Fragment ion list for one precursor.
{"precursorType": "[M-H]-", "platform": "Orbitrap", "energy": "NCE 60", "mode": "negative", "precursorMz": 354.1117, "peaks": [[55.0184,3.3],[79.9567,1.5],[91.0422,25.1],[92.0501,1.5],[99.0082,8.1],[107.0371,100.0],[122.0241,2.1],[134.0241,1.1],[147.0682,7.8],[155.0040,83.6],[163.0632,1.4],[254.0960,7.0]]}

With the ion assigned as [M-H]-, the free molecule has mass 354.1117 + 1.0073 = 355.1190.
Mass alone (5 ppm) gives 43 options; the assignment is C15H21N3O5S, error -3.4 ppm, RDBE 7.
Interpreting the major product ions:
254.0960 C11H16N3O2S-, loss of C4H4O3
155.0040 C6H5NO2S-, loss of C9H15N2O3
147.0682 C9H9NO-, loss of C6H11N2O4S
99.0082 C4H3O3-, loss of C11H17N3O2S
91.0422 C6H5N-, loss of C9H15N2O5S
55.0184 C3H3O-, loss of C12H17N3O4S
Candidate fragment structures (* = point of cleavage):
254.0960 *Nc1ccc(S(=O)(=O)N2CCN(C)CC2)cc1
155.0040 *Nc1ccc(S(*)(=O)=O)cc1
147.0682 *CCC(=O)Nc1ccc(*)cc1
99.0082 *C(=O)CCC(=O)O
The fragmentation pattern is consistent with CN1CCN(S(=O)(=O)c2ccc(NC(=O)CCC(=O)O)cc2)CC1, formula C15H21N3O5S.
